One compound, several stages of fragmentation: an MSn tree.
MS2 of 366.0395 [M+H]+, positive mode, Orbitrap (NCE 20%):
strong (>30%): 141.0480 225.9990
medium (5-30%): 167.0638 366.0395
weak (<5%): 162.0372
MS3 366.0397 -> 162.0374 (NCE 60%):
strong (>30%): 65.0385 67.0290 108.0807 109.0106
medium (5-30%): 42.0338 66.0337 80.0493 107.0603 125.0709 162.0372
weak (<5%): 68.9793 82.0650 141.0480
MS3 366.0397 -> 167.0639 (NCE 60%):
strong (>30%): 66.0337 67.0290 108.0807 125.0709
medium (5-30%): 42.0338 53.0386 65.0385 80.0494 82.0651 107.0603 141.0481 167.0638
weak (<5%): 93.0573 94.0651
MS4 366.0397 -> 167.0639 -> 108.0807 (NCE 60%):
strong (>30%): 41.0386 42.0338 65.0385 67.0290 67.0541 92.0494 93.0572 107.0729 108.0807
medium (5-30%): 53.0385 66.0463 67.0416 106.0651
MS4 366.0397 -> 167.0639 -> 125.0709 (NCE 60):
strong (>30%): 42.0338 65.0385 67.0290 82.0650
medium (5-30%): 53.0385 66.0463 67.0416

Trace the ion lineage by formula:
C15H16N3O2S3+ -(C7H5NO2S2)-> C8H11N2S+ -(CHNS)-> C7H10N+
{"formula": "C15H15N3O2S3", "smiles": "Cc1cc(C)nc(SCCS(=O)(=O)c2nc3ccccc3s2)n1"}
